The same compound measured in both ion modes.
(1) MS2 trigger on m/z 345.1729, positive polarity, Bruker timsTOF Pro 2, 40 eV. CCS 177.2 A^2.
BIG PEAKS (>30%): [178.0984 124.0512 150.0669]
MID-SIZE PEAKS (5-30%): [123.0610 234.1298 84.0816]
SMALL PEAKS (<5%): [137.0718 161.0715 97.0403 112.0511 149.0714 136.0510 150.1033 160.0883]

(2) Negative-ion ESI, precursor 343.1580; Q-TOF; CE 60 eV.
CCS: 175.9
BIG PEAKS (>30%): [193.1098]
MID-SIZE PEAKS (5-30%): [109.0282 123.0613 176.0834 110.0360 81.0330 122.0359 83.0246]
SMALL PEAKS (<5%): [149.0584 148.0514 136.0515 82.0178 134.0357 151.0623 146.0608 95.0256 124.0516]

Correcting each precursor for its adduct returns 344.1656 from 345.1729 as [M+H]+; 344.1653 from 343.1580 as [M-H]-.
FORMULA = C18H21FN4O2
FRAGMENTS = from the [M-H]- precursor, 193.1098 C9H13N4O-, 176.0834 C9H10N3O-, 123.0613 C8H8F-, 110.0360 C4H4N3O-, 81.0330 C5H5O-
SMILES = c1c[nH]c(=O)c(N2CCCC(NC(=O)Cc3cc(C)ccc3F)C2)n1
